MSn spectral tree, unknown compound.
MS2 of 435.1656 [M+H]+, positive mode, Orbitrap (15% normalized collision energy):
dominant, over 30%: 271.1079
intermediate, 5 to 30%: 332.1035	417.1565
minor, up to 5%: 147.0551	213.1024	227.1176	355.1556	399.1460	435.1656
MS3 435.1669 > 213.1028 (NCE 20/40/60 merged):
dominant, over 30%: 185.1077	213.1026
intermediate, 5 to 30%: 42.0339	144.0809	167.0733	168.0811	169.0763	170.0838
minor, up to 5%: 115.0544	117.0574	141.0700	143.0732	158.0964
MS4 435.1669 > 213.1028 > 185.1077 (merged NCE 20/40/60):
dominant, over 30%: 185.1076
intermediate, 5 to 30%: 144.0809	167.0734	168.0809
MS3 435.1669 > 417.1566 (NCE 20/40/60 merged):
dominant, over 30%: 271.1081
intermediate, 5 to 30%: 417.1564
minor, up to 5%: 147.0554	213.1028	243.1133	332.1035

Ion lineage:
C23H23N4O5+ -(C10H10N2O4)-> C13H13N2O+ -(CO)-> C12H13N2+
C23H23N4O5+ -(H2O)-> C23H21N4O4+
Formula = C23H22N4O5
Class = Benzodiazines
Name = Tryptoquivaline Q
Smiles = CC1(C)NC2N(C1=O)c1ccccc1C2(O)CC(C(=O)O)n1cnc2ccccc2c1=O
